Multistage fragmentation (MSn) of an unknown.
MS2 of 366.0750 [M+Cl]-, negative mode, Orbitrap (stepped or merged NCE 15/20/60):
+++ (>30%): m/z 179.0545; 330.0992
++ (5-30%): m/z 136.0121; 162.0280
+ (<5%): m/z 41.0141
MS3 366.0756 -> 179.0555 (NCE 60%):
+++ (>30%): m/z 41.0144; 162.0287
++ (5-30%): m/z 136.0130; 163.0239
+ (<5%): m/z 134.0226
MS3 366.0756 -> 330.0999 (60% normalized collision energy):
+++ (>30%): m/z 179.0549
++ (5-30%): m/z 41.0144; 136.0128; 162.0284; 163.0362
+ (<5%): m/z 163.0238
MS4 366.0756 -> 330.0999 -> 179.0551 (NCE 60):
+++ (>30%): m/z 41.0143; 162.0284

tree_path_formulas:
C13H13ClF4N5O- -(C8H7ClFNO)-> C5H6F3N4-
C13H13ClF4N5O- -(ClH)-> C13H12F4N5O- -(C8H6FNO)-> C5H6F3N4-
formula	C13H13F4N5O
smiles	c1(NC(=O)NC(C)c2nc(C(F)(F)F)n[nH]2)cccc(C)c1F
